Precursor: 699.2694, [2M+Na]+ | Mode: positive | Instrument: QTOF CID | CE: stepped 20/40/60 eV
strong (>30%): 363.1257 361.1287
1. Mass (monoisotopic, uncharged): 338.1397
2. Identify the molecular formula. C17H23ClN2O3
3. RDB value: 7
